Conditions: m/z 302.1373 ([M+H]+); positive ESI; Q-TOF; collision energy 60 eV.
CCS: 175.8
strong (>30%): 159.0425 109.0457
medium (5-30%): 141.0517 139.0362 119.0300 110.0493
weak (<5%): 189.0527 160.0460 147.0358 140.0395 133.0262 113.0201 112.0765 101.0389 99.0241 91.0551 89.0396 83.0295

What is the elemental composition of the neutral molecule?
C15H18F3NO2
Give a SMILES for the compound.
Cc1cc(C(F)(F)F)ccc1OCC(=O)NCC1CCC1
Name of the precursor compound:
N-(cyclobutylmethyl)-2-[2-methyl-4-(trifluoromethyl)phenoxy]acetamide
